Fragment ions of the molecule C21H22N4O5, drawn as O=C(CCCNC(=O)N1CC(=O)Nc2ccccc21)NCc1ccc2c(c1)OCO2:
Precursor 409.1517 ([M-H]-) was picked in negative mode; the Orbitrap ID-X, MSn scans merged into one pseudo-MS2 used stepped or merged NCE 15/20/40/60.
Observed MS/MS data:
strong (>30%): 41.9982 [CNO-] 117.0454 [C7H5N2-] 147.0557 [C8H7N2O-]
medium (5-30%): 41.0142 [CHN2-] 84.0450 [C4H6NO-] 145.0400 [C8H5N2O-] 261.0867 [C13H13N2O4-]
weak (<5%): 129.0453 [C8H5N2-] 132.0324 [C7H4N2O-]
